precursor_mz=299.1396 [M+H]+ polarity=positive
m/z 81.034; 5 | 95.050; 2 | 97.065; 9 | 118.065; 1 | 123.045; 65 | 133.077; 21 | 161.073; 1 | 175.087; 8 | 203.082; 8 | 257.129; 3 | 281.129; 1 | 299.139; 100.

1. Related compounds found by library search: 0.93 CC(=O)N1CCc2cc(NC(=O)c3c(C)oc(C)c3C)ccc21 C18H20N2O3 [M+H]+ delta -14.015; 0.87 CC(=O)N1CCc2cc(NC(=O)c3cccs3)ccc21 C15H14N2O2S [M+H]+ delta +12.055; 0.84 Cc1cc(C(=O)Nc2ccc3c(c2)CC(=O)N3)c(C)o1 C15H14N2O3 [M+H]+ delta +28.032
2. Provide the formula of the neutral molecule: C17H18N2O3
3. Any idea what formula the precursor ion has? C17H19N2O3+
4. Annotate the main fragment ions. 257.129 C15H17N2O2+, 203.082 C11H11N2O2+, 175.087 C10H11N2O+, 133.077 C8H9N2+, 123.045 C7H7O2+, 97.065 C6H9O+, 81.034 C5H5O+
5. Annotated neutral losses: C2H2O (ketene) to 257.129
6. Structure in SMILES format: CC(=O)N1CCc2cc(NC(=O)c3cc(C)oc3C)ccc21
7. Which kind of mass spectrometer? Bruker timsTOF Pro 2
8. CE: 20/40/60 eV combined
9. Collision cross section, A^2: 175.0
